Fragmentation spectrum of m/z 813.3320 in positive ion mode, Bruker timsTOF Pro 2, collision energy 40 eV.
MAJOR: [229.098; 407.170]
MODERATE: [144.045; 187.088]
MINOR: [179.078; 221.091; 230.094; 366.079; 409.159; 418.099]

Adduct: [2M+H]+
Formula: C20H21F3N4O2
Precursor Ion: C40H43F6N8O4+
Fragments: 229.098 C13H13N2O2+
Rdbe: 11
Smiles: Cc1nn(CC(F)(F)F)c(C)c1C1COCCN1C(=O)c1cccc2cc[nH]c12
